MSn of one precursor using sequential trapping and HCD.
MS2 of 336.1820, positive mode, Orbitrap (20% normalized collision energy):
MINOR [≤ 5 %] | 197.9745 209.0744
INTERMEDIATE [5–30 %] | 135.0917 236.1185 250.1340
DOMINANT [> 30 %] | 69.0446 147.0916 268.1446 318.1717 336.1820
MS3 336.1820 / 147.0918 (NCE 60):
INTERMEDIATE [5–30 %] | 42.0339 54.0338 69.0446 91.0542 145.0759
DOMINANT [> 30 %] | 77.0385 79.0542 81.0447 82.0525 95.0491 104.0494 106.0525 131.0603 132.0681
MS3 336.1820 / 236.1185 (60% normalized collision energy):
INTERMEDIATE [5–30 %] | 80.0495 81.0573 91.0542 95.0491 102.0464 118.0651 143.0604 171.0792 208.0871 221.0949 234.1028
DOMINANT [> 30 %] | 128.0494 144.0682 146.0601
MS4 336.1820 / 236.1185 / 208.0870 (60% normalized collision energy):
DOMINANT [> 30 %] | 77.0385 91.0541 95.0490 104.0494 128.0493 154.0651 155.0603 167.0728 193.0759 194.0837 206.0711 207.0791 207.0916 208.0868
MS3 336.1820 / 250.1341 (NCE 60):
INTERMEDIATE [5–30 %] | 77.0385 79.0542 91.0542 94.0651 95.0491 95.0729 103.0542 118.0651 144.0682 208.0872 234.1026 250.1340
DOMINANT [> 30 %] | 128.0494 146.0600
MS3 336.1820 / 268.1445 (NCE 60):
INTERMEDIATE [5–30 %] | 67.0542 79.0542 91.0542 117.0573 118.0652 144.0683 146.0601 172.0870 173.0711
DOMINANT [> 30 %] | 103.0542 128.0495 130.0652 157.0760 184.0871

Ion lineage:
C19H22N5O+, minus C10H11N3O gives C9H11N2+
C19H22N5O+, minus C4H8N2O gives C15H14N3+, minus C2H4 gives C13H10N3+
C19H22N5O+, minus C3H6N2O gives C16H16N3+
C19H22N5O+, minus C3H4N2 gives C16H18N3O+
{"adduct": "[M+H]+", "formula": "C19H21N5O", "smiles": "OC(c1ncc[nH]1)C1CCN(c2cnc(-c3ccccc3)cn2)CC1"}
